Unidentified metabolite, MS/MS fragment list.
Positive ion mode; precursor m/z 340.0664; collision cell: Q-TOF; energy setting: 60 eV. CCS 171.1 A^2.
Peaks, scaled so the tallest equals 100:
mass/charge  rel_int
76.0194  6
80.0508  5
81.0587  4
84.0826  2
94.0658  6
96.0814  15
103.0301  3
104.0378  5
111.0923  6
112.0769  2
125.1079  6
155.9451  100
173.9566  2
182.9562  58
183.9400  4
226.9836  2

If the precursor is [M+H]+, then M = 340.0664 - 1.0073 = 339.0591 Da.
Allowing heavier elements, C14H18BrN3O2 fits at +2.6 ppm (RDBE 7).
Identify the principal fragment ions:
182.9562 C6H4BrN2+, loss of C8H15NO2
155.9451 C5H3BrN+, loss of C9H16N2O2
125.1079 C7H13N2+, loss of C7H6BrNO2
111.0923 C6H11N2+, loss of C8H8BrNO2
96.0814 C6H10N+, loss of C8H9BrN2O2
This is 3-bromo-2-{6-methyl-octahydro-2H-pyrido[4,3-b][1,4]oxazine-4-carbonyl}pyridine (C14H18BrN3O2): CN1CCC2OCCN(C(=O)c3ncccc3Br)C2C1
Configuration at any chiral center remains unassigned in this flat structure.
